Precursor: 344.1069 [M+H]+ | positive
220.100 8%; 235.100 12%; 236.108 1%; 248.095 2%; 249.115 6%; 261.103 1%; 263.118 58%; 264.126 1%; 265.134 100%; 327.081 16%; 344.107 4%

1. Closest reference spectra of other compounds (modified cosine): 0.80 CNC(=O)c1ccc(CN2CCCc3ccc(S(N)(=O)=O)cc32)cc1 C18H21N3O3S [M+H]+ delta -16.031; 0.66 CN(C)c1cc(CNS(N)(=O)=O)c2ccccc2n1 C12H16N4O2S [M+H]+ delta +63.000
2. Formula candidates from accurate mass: C10H23ClN5O2PS (-0.7 ppm), C11H16F3N3O6 (+1.5 ppm), C17H17N3O3S (+1.6 ppm), C9H21N5O5S2 (+3.5 ppm); 37 CHNOPSFCl formulas within 5 ppm
3. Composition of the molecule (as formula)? C17H17N3O3S
4. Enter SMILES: COc1ccc2c(-c3ccc(CNS(N)(=O)=O)cc3)ccnc2c1
5. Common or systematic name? Enpp-1-IN-1
6. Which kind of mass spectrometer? Orbitrap ID-X
7. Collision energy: 45% (normalized)
